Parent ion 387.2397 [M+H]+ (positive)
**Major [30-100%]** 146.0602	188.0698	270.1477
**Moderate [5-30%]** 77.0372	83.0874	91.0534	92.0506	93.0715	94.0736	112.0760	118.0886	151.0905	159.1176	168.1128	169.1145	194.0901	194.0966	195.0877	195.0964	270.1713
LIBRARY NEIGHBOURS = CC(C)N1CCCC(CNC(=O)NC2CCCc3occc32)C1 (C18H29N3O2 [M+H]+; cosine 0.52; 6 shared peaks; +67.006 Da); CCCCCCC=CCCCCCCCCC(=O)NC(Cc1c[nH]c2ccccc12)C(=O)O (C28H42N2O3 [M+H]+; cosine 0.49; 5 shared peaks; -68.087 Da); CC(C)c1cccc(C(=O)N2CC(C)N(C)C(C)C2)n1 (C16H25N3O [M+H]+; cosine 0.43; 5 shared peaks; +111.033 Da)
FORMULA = C21H30N4O3
PRECURSOR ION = C21H31N4O3+
FRAGMENTS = 159.1176 C12H15+, 146.0602 C9H8NO+, 112.0760 C6H10NO+, 93.0715 C7H9+, 92.0506 C6H6N+
NAME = N-({3-[(tert-butoxy)methyl]phenyl}methyl)-4-(3-methyl-1,2,4-oxadiazol-5-yl)piperidine-1-carboxamide
SMILES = Cc1noc(C2CCN(C(=O)NCc3cccc(COC(C)(C)C)c3)CC2)n1
INSTRUMENT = Bruker timsTOF Pro 2
COLLISION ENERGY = 40 eV
CCS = 204.2
